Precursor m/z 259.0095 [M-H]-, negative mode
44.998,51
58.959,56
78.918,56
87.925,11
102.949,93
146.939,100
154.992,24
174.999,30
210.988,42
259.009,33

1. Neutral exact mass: 260.0160
2. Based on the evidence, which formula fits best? C9H13BrN2O2
3. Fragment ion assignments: 210.988 C8H8BrN2-, 78.918 Br-
4. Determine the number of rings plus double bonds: 4
5. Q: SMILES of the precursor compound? Cc1nc(NC(CO)CO)ccc1Br
6. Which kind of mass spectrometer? Orbitrap ID-X, MSn scans merged into one pseudo-MS2
7. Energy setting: stepped or merged NCE 20/30/40/60
